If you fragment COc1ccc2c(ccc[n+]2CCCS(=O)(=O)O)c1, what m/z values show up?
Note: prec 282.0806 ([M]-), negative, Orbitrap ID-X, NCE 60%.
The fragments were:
[
	93.973 | 100%
	144.045 | 56%
	79.957 | 29%
	80.965 | 9%
	145.053 | 5%
	122.004 | 3%
]
